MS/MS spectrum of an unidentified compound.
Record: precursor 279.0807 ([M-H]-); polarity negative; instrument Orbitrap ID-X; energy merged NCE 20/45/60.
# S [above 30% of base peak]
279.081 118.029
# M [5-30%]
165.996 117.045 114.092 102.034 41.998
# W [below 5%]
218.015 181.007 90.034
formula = C13H16N2O3S
smiles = CC(C)CCC(=O)NS(=O)(=O)c1cccc(C#N)c1
